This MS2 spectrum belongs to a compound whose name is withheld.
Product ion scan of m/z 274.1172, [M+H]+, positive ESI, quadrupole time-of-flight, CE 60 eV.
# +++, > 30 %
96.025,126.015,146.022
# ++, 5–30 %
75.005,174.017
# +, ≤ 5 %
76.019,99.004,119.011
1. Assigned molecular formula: C12H14F3N3O
2. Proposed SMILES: FC(F)(F)c1ccc(C(=O)N2CCNCC2C)cn1
